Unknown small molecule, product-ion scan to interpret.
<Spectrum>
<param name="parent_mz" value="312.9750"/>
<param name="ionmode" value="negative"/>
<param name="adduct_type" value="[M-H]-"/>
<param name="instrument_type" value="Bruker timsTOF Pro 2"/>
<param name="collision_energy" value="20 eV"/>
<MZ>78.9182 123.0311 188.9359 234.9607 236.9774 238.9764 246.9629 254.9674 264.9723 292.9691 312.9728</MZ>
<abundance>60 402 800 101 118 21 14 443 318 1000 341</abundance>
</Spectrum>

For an [M-H]- ion, the uncharged species has mass 312.9750 + 1.0073 = 313.9823 Da.
The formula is C10H8BrFN4O2 (+2.6 ppm, RDBE 8).
Here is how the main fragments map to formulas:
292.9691 C10H6BrN4O2-, loss of hydrogen fluoride (FH)
264.9723 C9H6BrN4O-, loss of CHFO
188.9359 C6H3BrFO-, loss of C4H4N4O
123.0311 C4H3N4O-, loss of C6H4BrFO
78.9182 Br-, loss of C10H7FN4O2; bromide
Structural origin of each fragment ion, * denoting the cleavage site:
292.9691 *c1cc(Br)ccc1OCC(=O)Nc1nnc[nH]1
188.9359 *Oc1ccc(Br)cc1F
123.0311 *CC(=O)Nc1nnc[nH]1
Correct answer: C(=O)(COc1ccc(Br)cc1F)Nc1nnc[nH]1 with formula C10H8BrFN4O2
